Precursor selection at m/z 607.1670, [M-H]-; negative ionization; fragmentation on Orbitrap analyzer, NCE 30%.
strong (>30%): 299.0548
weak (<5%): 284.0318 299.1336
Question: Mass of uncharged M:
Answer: 608.1741
Question: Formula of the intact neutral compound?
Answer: C28H32O15
Question: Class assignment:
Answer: Phenylpropanoids and polyketides > Flavonoids > Flavonoid glycosides
Question: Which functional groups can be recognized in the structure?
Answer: phenol, alcohol, methoxy, glycoside, benzene ring
Question: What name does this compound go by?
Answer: diosmin
Question: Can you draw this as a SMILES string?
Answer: COc1ccc(-c2cc(=O)c3c(O)cc(OC4OC(COC5OC(C)C(O)C(O)C5O)C(O)C(O)C4O)cc3o2)cc1O
